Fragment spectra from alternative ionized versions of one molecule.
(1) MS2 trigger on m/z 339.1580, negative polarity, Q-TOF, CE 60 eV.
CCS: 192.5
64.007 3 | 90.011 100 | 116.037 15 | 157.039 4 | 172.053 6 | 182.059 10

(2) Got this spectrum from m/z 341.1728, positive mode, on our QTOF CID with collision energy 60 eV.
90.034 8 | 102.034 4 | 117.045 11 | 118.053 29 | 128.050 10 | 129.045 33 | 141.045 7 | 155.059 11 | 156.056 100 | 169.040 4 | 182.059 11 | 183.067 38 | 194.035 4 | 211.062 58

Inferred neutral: 340.1653 from 339.1580 as [M-H]-; 340.1655 from 341.1728 as [M+H]+
{"formula": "C17H20N6O2", "fragments": "from the [M+H]+ precursor, 211.062 C11H7N4O+; 183.067 C10H7N4+; 156.056 C9H6N3+; 128.050 C9H6N+; 90.034 C6H4N+", "smiles": "N#Cc1cnn(-c2ccc(C(=O)NCCN3CCOCC3)cc2)c1N"}
